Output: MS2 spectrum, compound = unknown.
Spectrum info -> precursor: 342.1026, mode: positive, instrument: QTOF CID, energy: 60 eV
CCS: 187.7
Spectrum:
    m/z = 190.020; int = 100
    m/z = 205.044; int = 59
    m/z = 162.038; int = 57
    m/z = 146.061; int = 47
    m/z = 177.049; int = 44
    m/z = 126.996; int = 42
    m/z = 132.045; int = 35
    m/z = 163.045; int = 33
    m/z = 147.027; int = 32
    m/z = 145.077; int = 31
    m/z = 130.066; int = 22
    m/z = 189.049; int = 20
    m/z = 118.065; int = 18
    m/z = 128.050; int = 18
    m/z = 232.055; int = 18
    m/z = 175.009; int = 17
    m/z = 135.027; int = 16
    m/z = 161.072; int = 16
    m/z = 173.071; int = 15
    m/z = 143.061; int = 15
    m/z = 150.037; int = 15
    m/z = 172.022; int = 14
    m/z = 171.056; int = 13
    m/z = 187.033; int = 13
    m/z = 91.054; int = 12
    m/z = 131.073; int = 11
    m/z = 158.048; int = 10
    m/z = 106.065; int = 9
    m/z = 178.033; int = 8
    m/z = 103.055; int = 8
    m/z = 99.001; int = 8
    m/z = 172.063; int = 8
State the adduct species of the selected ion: [M+H]+
Give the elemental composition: C16H15N5O2S
Predicted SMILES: CC(=O)Nc1nc(C(=O)Nc2cccc(Cn3ccnc3)c2)cs1
